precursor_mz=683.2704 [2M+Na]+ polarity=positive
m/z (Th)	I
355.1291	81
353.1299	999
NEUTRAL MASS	330.1402
FORMULA	C18H22N2O2S
INSTRUMENT	Bruker timsTOF Pro 2
COLLISION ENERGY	40 eV
CCS	259.6
